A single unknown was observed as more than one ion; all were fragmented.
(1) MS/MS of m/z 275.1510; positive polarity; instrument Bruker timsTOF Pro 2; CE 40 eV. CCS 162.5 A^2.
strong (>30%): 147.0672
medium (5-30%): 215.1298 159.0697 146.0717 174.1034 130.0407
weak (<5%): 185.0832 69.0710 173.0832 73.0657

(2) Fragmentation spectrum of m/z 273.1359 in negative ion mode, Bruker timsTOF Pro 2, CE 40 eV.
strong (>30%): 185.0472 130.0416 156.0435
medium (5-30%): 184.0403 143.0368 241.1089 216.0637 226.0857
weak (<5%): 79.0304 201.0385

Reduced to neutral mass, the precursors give 274.1437 from 275.1510 as [M+H]+, 274.1432 from 273.1359 as [M-H]-.
Top-ranked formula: C14H18N4O2. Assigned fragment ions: from the [M-H]- precursor, 241.1089 C13H13N4O-; 216.0637 C10H8N4O2-; 185.0472 C9H5N4O-; 143.0368 C7H3N4-; 130.0416 C7H4N3-. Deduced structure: COC(=O)C(Nc1ccc2nccnc2n1)C(C)(C)C.
